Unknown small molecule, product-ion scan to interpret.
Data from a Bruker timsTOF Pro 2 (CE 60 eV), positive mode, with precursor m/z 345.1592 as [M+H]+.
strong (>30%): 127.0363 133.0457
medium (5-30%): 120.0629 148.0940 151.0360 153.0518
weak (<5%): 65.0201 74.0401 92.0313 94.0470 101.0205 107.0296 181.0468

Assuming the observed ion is [M+H]+, M is 345.1592 - 1.0073 = 344.1519 Da.
How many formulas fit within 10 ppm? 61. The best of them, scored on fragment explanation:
C12H18F2N8O2 -0.4 ppm, 100%
C17H20F4N2O +2.2 ppm, 100%
C17H23F3N2S -4.3 ppm, 100%
C20H19F3N2 +5.5 ppm, 100%
Tied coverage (C17H20F4N2O / C20H19F3N2). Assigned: C17H20F4N2O | +2.2 ppm | RDBE 7
Sub-formulas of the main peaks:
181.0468 C10H7F2O+, loss of C7H14F2N2
148.0940 C7H12F2N+, loss of C10H9F2NO
120.0629 C5H8F2N+, loss of C12H13F2NO
94.0470 C3H6F2N+, loss of C14H15F2NO
92.0313 C3H4F2N+, loss of C14H17F2NO
Matched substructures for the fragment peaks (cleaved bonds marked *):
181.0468 *C(=O)C1CC1c1c(F)cccc1F
148.0940 *C1CCN(CC(F)F)CC1
The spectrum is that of N-[1-(2,2-difluoroethyl)piperidin-4-yl]-2-(2,6-difluorophenyl)cyclopropane-1-carboxamide, C17H20F4N2O, SMILES O=C(NC1CCN(CC(F)F)CC1)C1CC1c1c(F)cccc1F.
